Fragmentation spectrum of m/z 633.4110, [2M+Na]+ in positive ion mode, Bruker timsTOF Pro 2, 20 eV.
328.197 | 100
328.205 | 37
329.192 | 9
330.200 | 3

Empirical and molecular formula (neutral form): C17H27N3O2
